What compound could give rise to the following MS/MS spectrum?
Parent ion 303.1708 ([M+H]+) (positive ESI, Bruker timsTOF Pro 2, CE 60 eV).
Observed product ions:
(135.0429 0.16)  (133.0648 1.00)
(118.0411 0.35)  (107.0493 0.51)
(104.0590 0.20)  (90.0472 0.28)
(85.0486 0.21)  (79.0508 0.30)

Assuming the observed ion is [M+H]+, M is 303.1708 - 1.0073 = 302.1635 Da.
Neutral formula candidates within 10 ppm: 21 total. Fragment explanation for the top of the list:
C10H22N8OS -0.7 ppm, 76%
C17H22N2O3 +1.6 ppm, 93%
C11H23N6O2P +5.0 ppm, 93%
C10H19FN8O2 +6.7 ppm, 93%
C15H21F3N2O +9.7 ppm, 76%
Candidate C17H22N2O3 preferred (+1.6 ppm, RDBE 8); candidates such as C11H23N6O2P achieve the same coverage only with more heteroatom kinds.
My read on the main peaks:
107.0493 C7H7O+, loss of C10H16N2O2
90.0472 C7H6+, loss of C10H17N2O3
Annotation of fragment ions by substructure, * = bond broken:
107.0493 *c1ccc(OC)cc1
All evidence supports C17H22N2O3 with the connectivity COc1ccc(-c2cnc(CN3CCOCC3(C)C)o2)cc1.
